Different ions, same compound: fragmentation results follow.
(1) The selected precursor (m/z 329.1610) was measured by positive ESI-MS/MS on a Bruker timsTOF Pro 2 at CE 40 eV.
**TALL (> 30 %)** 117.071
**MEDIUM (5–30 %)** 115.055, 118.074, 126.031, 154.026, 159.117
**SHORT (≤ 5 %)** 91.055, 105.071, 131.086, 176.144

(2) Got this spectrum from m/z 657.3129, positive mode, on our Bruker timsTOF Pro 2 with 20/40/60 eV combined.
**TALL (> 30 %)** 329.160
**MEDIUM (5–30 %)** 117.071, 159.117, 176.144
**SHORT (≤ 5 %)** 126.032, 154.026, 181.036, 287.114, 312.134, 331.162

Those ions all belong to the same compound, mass 328.1537 from 329.1610 as [M+H]+, 328.1528 from 657.3129 as [2M+H]+.
- Which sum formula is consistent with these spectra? C17H20N4O3
- Annotate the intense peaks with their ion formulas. from the [2M+H]+ precursor, 329.160 C17H21N4O3+, 181.036 C6H5N4O3+, 176.144 C12H18N+, 159.117 C12H15+, 117.071 C9H9+
- Any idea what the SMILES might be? CCCC1c2ccccc2CCN1C(=O)c1[nH]c(=O)[nH]c(=O)c1N
